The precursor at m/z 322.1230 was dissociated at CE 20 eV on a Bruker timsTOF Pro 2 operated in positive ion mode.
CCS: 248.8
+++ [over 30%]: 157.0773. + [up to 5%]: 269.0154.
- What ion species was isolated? [M+H]+
- Formula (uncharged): C15H19N3O3S
- Structure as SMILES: CC(C(=O)N(C)C)S(=O)(=O)Cc1ccc(-n2cccn2)cc1
